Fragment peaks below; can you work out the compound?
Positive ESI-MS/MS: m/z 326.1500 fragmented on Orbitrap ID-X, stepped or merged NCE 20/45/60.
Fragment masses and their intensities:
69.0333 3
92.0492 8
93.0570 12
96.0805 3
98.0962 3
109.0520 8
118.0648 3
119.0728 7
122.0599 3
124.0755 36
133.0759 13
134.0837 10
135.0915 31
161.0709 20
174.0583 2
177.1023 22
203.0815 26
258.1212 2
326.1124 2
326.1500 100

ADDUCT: [M+H]+
PRECURSOR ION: C18H20N3O3+
FORMULA: C18H19N3O3
NAME: 1-(1-acetylindolin-5-yl)-3-(4-methoxyphenyl)urea
SMILES: COc1ccc(NC(=O)Nc2ccc3c(c2)CCN3C(C)=O)cc1
